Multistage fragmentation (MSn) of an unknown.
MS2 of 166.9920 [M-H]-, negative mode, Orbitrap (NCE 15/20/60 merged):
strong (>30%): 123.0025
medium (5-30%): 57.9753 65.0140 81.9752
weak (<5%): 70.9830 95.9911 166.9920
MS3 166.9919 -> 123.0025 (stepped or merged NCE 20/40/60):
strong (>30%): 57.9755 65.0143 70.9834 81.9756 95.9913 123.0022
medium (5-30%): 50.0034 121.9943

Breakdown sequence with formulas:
C6H3N2O2S- -(CO2)-> C5H3N2S-
1. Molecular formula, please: C6H4N2O2S
2. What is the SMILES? O=C(O)c1csc2cncn12
